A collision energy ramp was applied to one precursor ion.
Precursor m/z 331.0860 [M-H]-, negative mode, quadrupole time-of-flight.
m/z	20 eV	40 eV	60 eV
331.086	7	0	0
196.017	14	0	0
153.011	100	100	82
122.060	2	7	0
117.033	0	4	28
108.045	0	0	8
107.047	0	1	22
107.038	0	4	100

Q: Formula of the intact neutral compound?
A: C17H17ClN2O3
Q: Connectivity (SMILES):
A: COc1cc(CCNC(=O)C2COc3ccc(Cl)cc32)ccn1
